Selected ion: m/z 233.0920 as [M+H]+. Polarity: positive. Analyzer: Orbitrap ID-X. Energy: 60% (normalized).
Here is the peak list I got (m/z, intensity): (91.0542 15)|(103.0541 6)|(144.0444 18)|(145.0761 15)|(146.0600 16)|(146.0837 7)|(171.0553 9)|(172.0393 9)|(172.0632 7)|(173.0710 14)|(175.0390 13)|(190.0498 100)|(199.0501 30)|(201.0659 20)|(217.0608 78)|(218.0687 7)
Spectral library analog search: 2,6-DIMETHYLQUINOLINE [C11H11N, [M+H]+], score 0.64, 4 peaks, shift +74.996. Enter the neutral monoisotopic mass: 232.0848. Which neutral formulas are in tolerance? C12H12N2O3 (-0.3 ppm), C9H16ClF3O (+2.4 ppm), C8H16F3O2P (+3.1 ppm); 7 CHNOPSFCl formulas within 5 ppm. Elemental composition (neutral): C12H12N2O3. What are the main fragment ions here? 217.0608 C11H9N2O3+, 201.0659 C11H9N2O2+, 199.0501 C11H7N2O2+, 173.0710 C10H9N2O+, 172.0393 C10H6NO2+, 171.0553 C10H7N2O+, 145.0761 C9H9N2+, 91.0542 C7H7+. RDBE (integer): 8. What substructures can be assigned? carboxylic acid; methoxy; benzene ring; pyrazole. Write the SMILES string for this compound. c1(C(=O)O)ccc(OC)c(-c2ccnn2C)c1.
